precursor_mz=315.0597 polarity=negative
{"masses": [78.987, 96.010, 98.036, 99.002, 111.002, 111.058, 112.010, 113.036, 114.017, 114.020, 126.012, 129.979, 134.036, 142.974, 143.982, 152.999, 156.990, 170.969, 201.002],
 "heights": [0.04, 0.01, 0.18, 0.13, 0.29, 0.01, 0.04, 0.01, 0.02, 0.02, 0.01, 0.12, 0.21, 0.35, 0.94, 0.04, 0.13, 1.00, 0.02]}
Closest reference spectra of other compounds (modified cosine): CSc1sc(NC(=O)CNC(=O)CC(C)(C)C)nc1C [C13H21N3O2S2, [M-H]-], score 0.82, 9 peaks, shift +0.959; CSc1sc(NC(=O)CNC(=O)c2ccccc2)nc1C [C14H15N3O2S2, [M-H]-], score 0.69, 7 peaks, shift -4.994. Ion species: [M-H]-. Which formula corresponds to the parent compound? C11H16N4O3S2. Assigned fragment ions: 170.969 C5H3N2OS2-; 156.990 C5H5N2S2-; 143.982 C4H4N2S2-; 142.974 C4H3N2S2-; 129.979 C4H4NS2-; 112.010 C4H4N2S-; 111.002 C4H3N2S-; 98.036 C3H4N3O-. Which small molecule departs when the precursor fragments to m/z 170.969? C6H12N2O2. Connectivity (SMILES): CSc1sc(NC(=O)CNC(=O)CNC(C)=O)nc1C. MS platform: Bruker timsTOF Pro 2. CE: 60 eV. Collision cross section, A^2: 172.1.
